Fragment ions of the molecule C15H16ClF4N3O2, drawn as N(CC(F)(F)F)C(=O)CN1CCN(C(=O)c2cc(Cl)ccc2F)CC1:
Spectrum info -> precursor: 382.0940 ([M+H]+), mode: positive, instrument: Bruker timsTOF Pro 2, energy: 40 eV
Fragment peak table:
* 98.0841, int 0.052 <C5H10N2+>
* 99.0913, int 0.027 <C5H11N2+>
* 128.9904, int 0.041
* 156.9855, int 1.000 <C7H3ClFO+>
* 200.0279, int 0.194
* 226.0434, int 0.165 <C11H10ClFNO+>
* 255.0701, int 0.293 <C12H13ClFN2O+>
* 339.0514, int 0.036 <C13H12ClF4N2O2+>
CCS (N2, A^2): 190.5
